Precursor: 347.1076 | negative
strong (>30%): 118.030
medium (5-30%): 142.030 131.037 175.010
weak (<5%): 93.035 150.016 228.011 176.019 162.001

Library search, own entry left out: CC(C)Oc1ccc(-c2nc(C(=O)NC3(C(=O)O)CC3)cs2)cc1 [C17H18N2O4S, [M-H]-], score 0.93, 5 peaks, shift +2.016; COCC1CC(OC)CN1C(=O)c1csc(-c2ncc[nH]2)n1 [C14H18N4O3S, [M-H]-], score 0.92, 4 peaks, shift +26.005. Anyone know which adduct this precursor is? [M-H]-. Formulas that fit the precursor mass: C17H20N2O4S (+1.4 ppm), C10H23ClFN4O4P (+5.5 ppm), C23H15F3 (+6.6 ppm), C19H18F2O4 (-7.0 ppm), C12H18F2N6O2S (-9.0 ppm); 92 CHNOPSFCl formulas within 10 ppm. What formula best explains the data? C17H20N2O4S. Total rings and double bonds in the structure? 9. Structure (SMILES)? CC(C)Oc1ccc(-c2nc(C(=O)NC(C)(C)C(=O)O)cs2)cc1. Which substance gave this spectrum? 2-methyl-2-({2-[4-(propan-2-yloxy)phenyl]-1,3-thiazol-4-yl}formamido)propanoic acid. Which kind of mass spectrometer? Bruker timsTOF Pro 2. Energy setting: 60 eV. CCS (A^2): 205.4.
